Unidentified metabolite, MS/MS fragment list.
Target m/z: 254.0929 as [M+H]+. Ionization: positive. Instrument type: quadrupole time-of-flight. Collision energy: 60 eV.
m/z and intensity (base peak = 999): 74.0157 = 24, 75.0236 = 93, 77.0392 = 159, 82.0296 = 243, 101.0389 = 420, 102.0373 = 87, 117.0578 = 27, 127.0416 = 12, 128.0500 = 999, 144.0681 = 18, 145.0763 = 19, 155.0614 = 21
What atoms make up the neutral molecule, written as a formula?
C14H11N3O2
Resolved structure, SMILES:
Cc1cc(C(=O)Nc2ccc3ccccc3n2)on1
